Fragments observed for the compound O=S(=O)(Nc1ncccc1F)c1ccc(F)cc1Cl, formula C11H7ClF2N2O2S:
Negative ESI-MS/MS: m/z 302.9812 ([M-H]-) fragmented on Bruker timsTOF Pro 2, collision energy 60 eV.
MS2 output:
[89.015, 100][C5HN2-] [90.023, 29][C5H2N2-] [109.022, 33] [111.037, 26][C5H4FN2-] [163.029, 5] [163.032, 11] [183.035, 4]
Collision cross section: 155.4
